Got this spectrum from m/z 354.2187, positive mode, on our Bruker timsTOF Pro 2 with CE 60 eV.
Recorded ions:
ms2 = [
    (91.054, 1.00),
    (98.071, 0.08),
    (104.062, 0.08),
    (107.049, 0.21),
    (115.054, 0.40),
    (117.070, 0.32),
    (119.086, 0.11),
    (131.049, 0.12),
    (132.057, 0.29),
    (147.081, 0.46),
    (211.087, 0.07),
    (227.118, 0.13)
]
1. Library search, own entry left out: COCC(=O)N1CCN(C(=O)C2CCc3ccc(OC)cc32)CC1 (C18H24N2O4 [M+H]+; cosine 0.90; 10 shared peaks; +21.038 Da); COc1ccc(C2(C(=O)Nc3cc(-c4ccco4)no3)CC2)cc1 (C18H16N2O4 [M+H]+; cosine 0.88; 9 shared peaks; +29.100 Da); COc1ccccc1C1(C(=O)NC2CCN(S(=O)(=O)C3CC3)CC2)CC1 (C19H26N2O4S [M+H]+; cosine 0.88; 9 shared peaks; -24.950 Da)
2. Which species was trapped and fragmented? [M+H]+
3. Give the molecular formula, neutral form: C21H27N3O2
4. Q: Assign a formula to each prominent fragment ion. 227.118 C14H15N2O+; 147.081 C10H11O+; 132.057 C7H6N3+; 131.049 C9H7O+; 117.070 C9H9+; 115.054 C9H7+; 107.049 C7H7O+; 91.054 C7H7+
5. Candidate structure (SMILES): COc1cccc(C2(C(=O)Nc3cc(C)n(C4CCCCC4)n3)CC2)c1
